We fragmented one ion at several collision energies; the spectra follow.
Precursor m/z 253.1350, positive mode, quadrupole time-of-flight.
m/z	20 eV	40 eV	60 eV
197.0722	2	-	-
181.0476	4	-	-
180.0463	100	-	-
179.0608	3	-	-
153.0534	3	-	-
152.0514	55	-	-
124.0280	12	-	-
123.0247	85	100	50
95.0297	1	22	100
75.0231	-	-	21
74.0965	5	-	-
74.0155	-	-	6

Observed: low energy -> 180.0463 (C9H7FNO2+) base peak; high energy -> 95.0297 (C6H4F+) base peak.
ADDUCT: [M+H]+
FORMULA: C13H17FN2O2
SMILES: CC(C)(C)NC(=O)CNC(=O)c1ccc(F)cc1
NAME: N-tert-butyl-2-[(4-fluorophenyl)formamido]acetamide
